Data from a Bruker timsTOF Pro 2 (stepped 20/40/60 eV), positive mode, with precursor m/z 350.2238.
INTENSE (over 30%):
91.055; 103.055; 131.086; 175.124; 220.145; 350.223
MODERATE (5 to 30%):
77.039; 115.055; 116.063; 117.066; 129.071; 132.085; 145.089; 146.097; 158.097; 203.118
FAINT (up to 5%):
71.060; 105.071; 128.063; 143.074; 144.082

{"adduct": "[M+H]+", "candidate_formulas": "C20H32NO2P (-1.6 ppm), C21H32ClNO (-2.1 ppm), C22H27N3O (+3.2 ppm), C14H28F5N3O (+3.6 ppm); 20 CHNOPSFCl formulas within 10 ppm", "formula": "C22H27N3O", "groups": "amide, primary amine, tertiary amine, benzene ring, pyrrolidine", "smiles": "NC1CN(CC(=O)NC2(c3ccccc3)CCC2)CC1c1ccccc1", "name": "2-[(3S,4R)-3-amino-4-phenylpyrrolidin-1-yl]-N-(1-phenylcyclobutyl)acetamide"}
